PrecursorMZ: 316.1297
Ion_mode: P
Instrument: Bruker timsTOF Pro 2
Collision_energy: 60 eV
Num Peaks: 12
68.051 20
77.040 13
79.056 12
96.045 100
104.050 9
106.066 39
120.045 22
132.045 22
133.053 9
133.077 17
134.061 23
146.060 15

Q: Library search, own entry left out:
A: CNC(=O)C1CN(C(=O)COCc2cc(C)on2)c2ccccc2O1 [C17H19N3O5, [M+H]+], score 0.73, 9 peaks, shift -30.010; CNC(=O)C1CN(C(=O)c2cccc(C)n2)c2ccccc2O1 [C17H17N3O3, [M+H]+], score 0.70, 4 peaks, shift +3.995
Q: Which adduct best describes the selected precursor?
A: [M+H]+
Q: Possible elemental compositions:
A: C16H17N3O4 (+1.6 ppm), C17H13N7 (-2.6 ppm), C7H16F3N9S (+7.2 ppm), C9H22FN5O2S2 (+8.0 ppm), C9H22N3O7P (+9.2 ppm); 43 CHNOPSFCl formulas within 10 ppm
Q: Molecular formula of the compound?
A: C16H17N3O4
Q: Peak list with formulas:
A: 146.060 C9H8NO+; 134.061 C8H8NO+; 133.077 C8H9N2+; 132.045 C8H6NO+; 120.045 C7H6NO+; 106.066 C7H8N+; 96.045 C5H6NO+; 68.051 C4H6N+
Q: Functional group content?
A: amide, benzene ring
Q: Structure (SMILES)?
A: CNC(=O)C1CN(C(=O)c2oc(C)nc2C)c2ccccc2O1
